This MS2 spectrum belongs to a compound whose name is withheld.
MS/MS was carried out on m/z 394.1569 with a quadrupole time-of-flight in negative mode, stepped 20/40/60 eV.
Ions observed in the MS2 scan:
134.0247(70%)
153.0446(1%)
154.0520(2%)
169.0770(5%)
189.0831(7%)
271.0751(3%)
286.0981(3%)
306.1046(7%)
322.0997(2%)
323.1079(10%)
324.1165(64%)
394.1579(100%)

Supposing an [M-H]- ion, M works out to 394.1569 + 1.0073 = 395.1642 Da.
Got 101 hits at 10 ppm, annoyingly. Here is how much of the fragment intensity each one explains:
C22H22FN3O3 -0.9 ppm, 100%
C16H23FN7O2P +1.7 ppm, 100%
C15H19F2N9O2 +3.0 ppm, 100%
C17H25N5O4S +3.7 ppm, 100%
Fragment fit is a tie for C22H22FN3O3 and C15H19F2N9O2. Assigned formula C22H22FN3O3 (-0.9 ppm, RDBE 13).
With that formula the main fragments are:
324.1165 C18H15FN3O2-, loss of C4H6O
306.1046 C18H13FN3O-, loss of C4H8O2
189.0831 C11H10FN2-, loss of C11H11NO3
169.0770 C11H9N2-, loss of C11H12FNO3
134.0247 C7H4NO2-, loss of C15H17FN2O
Hence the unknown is Cc1cc(C)n(-c2ccc(C(=O)Nc3ccccc3OC3CCOC3)cc2F)n1, corresponding to C22H22FN3O3.
